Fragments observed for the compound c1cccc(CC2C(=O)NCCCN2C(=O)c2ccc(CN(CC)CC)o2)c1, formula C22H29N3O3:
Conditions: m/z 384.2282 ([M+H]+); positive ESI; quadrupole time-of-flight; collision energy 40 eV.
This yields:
81.034 100 C5H5O+
109.029 55 C6H5O2+
132.082 21 C9H10N+
157.066 29 C11H9O+
160.114 24 C11H14N+
165.103 23 C9H13N2O+
171.081 27 C12H11O+
183.081 46
193.097 27 C10H13N2O2+
199.076 26 C13H11O2+
201.103 25 C12H13N2O+
224.107 38 C15H14NO+
238.086 27 C15H12NO2+
255.149 37 C16H19N2O+
266.118 57 C17H16NO2+
283.144 35 C17H19N2O2+
CCS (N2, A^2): 186.2
